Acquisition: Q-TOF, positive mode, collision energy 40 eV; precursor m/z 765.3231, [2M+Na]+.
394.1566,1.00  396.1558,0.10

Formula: C20H25N3O2S. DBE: 10.
